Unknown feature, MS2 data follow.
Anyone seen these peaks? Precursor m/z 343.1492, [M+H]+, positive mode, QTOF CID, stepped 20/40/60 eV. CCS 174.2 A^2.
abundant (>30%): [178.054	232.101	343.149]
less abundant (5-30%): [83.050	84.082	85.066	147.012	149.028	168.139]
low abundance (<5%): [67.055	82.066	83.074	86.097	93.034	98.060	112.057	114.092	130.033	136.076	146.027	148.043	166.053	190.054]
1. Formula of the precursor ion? C16H24FN2O3S+
2. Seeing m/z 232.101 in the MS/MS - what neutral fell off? C6H6FN
3. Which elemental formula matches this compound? C16H23FN2O3S
4. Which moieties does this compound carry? aniline nitrogen; sulfonamide; benzene ring; piperidine; aryl fluoride
5. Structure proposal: O=S(=O)(CC1CCCO1)N1CCC(Nc2ccccc2F)CC1
